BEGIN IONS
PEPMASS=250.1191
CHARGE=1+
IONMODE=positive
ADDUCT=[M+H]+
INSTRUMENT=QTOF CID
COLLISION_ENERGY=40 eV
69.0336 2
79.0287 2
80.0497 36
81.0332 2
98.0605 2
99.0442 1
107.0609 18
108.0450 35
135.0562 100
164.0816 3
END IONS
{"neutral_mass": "249.1113", "precursor_ion": "C12H16N3O3+", "fragments": "164.0816 C8H10N3O+; 135.0562 C7H7N2O+; 108.0450 C6H6NO+; 107.0609 C6H7N2+; 80.0497 C5H6N+", "formula": "C12H15N3O3", "rdbe": "7", "groups": "carboxylic acid; amide; pyrimidine", "smiles": "CCc1ncncc1C(=O)NCC1(C(=O)O)CC1"}
